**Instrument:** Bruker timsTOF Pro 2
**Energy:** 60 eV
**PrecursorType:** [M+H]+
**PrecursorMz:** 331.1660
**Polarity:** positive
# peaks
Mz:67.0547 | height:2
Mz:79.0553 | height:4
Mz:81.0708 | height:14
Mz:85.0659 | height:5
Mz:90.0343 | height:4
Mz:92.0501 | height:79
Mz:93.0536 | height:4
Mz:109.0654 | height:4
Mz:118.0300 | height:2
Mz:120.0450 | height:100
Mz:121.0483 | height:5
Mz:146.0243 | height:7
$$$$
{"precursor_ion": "C18H23N2O4+", "formula": "C18H22N2O4", "rdbe": "9", "smiles": "O=C(CC1(C(=O)O)CCCC1)Nc1ccc(C(=O)NC2CC2)cc1"}
